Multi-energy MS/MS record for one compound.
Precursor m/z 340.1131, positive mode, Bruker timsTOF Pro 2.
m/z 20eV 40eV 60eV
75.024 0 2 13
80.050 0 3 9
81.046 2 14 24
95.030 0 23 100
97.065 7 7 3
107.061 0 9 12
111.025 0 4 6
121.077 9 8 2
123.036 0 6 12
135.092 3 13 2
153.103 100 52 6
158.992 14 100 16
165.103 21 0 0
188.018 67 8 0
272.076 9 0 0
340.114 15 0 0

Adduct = [M+H]+
Fragments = 188.018 C7H7FNO2S+, 158.992 C6H4FO2S+, 135.092 C8H11N2+, 95.030 C6H4F+
Formula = C15H18FN3O3S
Smiles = c1(F)ccccc1S(=O)(=O)NCC1CCCOC1c1cn[nH]c1
